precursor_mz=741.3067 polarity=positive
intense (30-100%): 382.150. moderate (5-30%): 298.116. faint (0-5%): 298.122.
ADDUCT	[2M+Na]+
FORMULA	C17H21N5O4
INSTRUMENT	Bruker timsTOF Pro 2
COLLISION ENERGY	60 eV
CCS	247.4
